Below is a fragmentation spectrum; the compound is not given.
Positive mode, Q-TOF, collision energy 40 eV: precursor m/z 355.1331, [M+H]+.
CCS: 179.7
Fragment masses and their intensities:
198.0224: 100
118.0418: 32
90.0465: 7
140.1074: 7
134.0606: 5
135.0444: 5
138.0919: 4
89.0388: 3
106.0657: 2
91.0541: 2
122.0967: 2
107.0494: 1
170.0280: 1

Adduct [M+H]+ -> M = 355.1331 - 1.0073 = 354.1258 Da
Taking C16H22N2O5S from the 88 candidates at 10 ppm (+2.5 ppm error, RDBE 7).
Interpreting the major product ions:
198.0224 C8H8NO3S+, loss of C8H15NO2
140.1074 C8H14NO+, loss of C8H9NO4S
138.0919 C8H12NO+, loss of C8H11NO4S
134.0606 C8H8NO+, loss of C8H15NO4S
118.0418 C8H6O+, loss of C8H17N2O4S
90.0465 C7H6+, loss of C9H17N2O5S
89.0388 C7H5+, loss of C9H18N2O5S
Formula C16H22N2O5S - structure NS(=O)(=O)Cc1cccc(C(=O)N2CCCCC2CCC(=O)O)c1.
